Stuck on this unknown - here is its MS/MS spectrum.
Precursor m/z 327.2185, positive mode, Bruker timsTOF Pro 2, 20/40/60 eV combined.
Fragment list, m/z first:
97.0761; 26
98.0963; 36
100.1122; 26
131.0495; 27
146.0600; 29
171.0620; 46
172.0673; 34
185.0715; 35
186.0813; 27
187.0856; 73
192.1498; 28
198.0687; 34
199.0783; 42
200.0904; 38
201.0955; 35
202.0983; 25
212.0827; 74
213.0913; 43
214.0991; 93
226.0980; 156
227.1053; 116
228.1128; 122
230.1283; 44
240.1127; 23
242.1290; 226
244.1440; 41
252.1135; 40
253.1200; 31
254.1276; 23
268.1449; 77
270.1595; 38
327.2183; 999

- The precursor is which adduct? [M+H]+
- Molecular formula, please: C19H26N4O
- Which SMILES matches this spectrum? COc1ccccc1-c1ccc(N2CCCN(C(C)C)CC2)nn1
